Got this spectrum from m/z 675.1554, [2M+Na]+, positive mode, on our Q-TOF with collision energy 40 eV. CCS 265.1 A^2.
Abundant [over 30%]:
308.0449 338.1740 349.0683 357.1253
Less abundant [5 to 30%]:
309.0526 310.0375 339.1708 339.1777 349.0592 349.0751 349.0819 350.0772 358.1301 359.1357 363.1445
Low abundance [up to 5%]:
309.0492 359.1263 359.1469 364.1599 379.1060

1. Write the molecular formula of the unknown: C18H15ClN2O2
2. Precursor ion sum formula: C36H30Cl2N4NaO4+
3. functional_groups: amide; benzene ring; aryl chloride
4. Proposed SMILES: Cc1noc(C)c1NC(=O)c1cc(-c2ccccc2)ccc1Cl
